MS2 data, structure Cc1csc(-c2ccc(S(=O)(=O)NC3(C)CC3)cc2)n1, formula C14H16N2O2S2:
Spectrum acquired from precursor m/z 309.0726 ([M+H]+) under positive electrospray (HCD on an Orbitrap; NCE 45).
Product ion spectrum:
Large (above 30% of base peak): 175.0452
Medium (5-30%): 207.0352 70.0651
Small (below 5%): 72.0028 71.0729
